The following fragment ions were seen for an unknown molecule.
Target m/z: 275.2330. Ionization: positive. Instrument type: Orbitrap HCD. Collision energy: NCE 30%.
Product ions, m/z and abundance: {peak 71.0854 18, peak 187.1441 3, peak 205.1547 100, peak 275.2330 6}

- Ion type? [M+H]+
- Formula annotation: C14H30N2O3
- Structure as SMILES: CCC(C)(C)OCC(O)CN1CCN(CCO)CC1
